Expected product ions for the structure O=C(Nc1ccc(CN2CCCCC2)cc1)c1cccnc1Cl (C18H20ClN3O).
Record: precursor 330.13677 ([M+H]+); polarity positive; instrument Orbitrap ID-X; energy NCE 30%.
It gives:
86.09586;14 C5H12N+, 107.04855;22,
139.98940;28 C6H3ClNO+, 245.04767;100 C13H10ClN2O+
